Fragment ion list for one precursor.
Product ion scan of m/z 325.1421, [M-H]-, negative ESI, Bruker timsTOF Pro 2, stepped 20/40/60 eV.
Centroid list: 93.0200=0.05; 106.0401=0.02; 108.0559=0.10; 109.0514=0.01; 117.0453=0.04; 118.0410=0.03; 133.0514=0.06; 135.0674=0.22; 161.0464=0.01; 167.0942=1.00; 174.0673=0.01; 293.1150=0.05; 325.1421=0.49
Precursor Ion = C16H17N6O2-
Fragments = 293.1150 C15H13N6O-; 167.0942 C7H11N4O-; 135.0674 C6H7N4-; 133.0514 C6H5N4-; 108.0559 C5H6N3-
Neutral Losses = CH4O (methanol) to 293.1150
Formula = C16H18N6O2
Rdbe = 11
Smiles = COC1CC(c2ncn[nH]2)N(C(=O)Cn2ncc3ccccc32)C1
